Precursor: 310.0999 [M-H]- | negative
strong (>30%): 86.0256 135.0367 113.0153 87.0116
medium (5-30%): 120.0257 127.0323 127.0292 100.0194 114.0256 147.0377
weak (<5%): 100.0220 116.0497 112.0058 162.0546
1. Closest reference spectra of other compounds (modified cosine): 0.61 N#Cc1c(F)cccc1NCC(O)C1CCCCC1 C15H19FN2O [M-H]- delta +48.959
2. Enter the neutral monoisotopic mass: 311.1070
3. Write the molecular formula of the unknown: C17H14FN3O2
4. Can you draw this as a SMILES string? N#Cc1c(F)cccc1NCc1cccc(N2CCOC2=O)c1
5. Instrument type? Bruker timsTOF Pro 2
6. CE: 60 eV
7. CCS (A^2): 170.9
